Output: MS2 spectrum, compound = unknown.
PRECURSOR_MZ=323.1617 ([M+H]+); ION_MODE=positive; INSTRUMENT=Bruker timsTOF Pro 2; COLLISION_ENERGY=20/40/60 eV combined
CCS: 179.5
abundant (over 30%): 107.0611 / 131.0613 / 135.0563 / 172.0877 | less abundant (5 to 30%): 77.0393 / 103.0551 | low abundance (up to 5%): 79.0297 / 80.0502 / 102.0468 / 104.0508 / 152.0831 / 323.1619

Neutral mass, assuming [M+H]+: 323.1617 - 1.0073 = 322.1544 Da.
Filtering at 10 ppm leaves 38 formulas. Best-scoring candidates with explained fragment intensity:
C17H18N6O +0.7 ppm, 100%
C14H19FN6O2 -2.9 ppm, 100%
C15H23N4O2P -4.5 ppm, 100%
Parsimony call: C17H18N6O (+0.7 ppm, RDBE 12) beats C14H19FN6O2, which covers the fragments equally but needs more heteroatom kinds.
Fragment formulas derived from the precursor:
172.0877 C10H10N3+, loss of C7H9N3O
135.0563 C7H7N2O+, loss of C10H12N4
107.0611 C6H7N2+, loss of C11H12N4O
104.0508 C7H6N+, loss of C10H13N5O
77.0393 C6H5+, loss of C11H14N6O; phenyl
Explained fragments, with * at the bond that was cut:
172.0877 *C(c1ccccc1)c1n[nH]c(C)n1
135.0563 *C(=O)CCc1ccncn1
107.0611 *CCc1ccncn1
104.0508 *NC(*)c1ccccc1
Candidate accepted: Cc1nc(C(NC(=O)CCc2ccncn2)c2ccccc2)n[nH]1, C17H18N6O.
